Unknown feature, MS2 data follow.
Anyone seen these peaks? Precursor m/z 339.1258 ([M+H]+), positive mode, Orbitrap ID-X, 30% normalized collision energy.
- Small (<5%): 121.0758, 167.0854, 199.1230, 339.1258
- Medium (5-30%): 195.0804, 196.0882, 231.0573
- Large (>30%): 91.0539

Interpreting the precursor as [M+H]+ gives M = 339.1258 - 1.0073, i.e. 338.1185 Da.
Got 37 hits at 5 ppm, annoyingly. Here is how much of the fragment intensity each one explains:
C20H19ClN2O -0.2 ppm, 100%
C19H19N2O2P +0.3 ppm, 100%
C12H21Cl2FN6 -1.0 ppm, 100%
Fragment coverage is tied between C20H19ClN2O and C19H19N2O2P; the assignment is C20H19ClN2O (-0.2 ppm, RDBE 12).
Fragment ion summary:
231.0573 C14H12ClO+, loss of C6H8N2
199.1230 C13H15N2+, loss of C7H5ClO
195.0804 C14H11O+, loss of C6H9ClN2
91.0539 C7H7+, loss of C13H13ClN2O; benzyl/tropylium
Fragment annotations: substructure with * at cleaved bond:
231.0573 *Cc1cc(Cl)ccc1OCc1ccccc1
199.1230 *c1ccc(*)c(CNCc2ccncc2)c1
195.0804 *Cc1cc(*)ccc1OCc1ccccc1
91.0539 *Cc1ccccc1
Formula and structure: C20H19ClN2O; Clc1ccc(OCc2ccccc2)c(CNCc2ccncc2)c1
Caveat: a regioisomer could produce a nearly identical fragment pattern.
